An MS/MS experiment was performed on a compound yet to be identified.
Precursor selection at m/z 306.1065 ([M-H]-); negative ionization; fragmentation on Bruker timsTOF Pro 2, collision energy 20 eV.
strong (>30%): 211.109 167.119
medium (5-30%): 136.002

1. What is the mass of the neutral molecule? 307.1144
2. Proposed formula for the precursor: C12H15F3N3O3-
3. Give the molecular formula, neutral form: C12H16F3N3O3
4. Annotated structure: CC1COCCN1CCNC(=O)c1conc1C(F)(F)F
